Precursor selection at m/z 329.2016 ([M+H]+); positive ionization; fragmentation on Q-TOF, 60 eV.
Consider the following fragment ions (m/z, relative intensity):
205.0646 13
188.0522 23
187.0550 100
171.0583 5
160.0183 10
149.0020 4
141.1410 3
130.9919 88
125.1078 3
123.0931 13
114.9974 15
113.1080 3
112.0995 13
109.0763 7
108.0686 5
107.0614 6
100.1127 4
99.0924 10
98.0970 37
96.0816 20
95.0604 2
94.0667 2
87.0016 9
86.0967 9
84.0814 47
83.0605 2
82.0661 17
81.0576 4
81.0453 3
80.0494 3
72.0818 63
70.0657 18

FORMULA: C15H28N4O2S
SMILES: CCC1CN(C)CCCN1S(=O)(=O)c1cn(CC(C)C)cn1
